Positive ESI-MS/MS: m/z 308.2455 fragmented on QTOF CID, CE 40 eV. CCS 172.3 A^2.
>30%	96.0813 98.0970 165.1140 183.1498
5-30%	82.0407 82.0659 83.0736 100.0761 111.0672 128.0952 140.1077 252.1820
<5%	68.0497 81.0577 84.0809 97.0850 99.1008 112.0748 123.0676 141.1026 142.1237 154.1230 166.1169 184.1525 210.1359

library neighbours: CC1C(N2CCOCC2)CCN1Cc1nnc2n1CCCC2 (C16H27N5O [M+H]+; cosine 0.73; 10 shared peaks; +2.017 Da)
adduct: [M+H]+
formula: C16H29N5O
groups: tertiary amine; morpholine; pyrrolidine
smiles: CC1CN(Cc2ncnn2C(C)(C)C)CC1N1CCOCC1
